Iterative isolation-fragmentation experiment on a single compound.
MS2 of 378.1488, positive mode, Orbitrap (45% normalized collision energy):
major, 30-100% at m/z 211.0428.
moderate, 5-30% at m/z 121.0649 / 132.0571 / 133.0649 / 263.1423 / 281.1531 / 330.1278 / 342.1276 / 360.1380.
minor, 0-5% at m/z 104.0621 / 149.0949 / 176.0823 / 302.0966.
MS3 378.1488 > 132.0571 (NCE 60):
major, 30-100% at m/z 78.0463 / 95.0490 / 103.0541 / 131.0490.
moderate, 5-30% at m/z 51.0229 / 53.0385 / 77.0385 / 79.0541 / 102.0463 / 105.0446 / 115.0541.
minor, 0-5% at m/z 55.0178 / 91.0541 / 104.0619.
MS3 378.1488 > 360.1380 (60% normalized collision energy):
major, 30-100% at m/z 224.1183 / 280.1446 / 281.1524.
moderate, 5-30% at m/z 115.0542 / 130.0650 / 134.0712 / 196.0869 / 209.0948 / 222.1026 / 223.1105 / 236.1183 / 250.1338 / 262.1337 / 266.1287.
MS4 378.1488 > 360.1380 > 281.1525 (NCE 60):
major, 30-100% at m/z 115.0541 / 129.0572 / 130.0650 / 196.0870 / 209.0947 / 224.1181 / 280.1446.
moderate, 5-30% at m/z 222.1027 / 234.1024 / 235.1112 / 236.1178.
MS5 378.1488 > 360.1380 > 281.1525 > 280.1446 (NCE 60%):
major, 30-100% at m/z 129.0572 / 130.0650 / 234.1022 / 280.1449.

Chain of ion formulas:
C18H24N3O4S+ -(C9H16N3O3S)-> C9H8O+
C18H24N3O4S+ -(H2O)-> C18H22N3O3S+ -(CH3O2S)-> C17H19N3O+ -(H)-> C17H18N3O+
Adduct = [M+H]+
Formula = C18H23N3O4S
Smiles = CCc1ccc(S(C)(=O)=O)cc1C(=O)Nc1cc(C2CCOCC2)[nH]n1
